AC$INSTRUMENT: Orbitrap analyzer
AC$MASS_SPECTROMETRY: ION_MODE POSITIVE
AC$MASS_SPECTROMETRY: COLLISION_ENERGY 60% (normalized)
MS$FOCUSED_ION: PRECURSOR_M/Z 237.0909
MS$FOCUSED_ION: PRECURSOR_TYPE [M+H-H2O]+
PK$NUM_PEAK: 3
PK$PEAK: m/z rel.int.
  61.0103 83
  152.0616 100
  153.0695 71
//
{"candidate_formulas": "C16H14O3 (-0.4 ppm), C6H12F2N6O3 (+1.2 ppm), C11H14F4O2 (+4.7 ppm), C11H23ClS2 (+4.8 ppm), C13H15FO4 (-4.9 ppm); 15 CHNOPSFCl formulas within 5 ppm", "formula": "C16H14O3", "fragments": "153.0695 C12H9+; 152.0616 C12H8+", "class": "Carbonyl compounds", "groups": "carboxylic acid, ketone, benzene ring", "smiles": "O=C(O)CCC(=O)c1ccc(-c2ccccc2)cc1", "name": "fenbufen"}
